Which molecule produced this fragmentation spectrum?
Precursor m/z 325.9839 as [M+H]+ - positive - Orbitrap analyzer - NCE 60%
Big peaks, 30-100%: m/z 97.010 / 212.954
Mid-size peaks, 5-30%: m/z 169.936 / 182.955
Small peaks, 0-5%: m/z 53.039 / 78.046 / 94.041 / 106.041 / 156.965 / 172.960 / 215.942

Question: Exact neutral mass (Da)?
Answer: 324.9772
Question: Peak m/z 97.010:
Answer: C5H5S+
Question: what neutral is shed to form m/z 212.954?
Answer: C5H7NS
Question: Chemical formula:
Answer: C13H12BrNO2S
Question: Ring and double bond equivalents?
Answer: 8
Question: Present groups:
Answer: amide; methoxy; benzene ring; thiophene; aryl bromide
Question: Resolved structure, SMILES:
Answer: COc1ccc(Br)cc1C(=O)NCc1cccs1
Question: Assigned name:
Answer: 5-bromo-2-methoxy-N-(2-thienylmethyl)benzamide
